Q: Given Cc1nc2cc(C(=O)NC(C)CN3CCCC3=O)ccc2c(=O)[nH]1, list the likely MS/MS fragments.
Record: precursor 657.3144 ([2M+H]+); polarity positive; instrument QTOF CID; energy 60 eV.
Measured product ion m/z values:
118.0299 3
125.1084 59 C7H13N2+
126.0921 52 C7H12NO+
159.0568 3 C9H7N2O+
187.0512 100 C10H7N2O2+
244.1088 23 C13H14N3O2+
329.1623 15 C17H21N4O3+
CCS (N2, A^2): 240.8
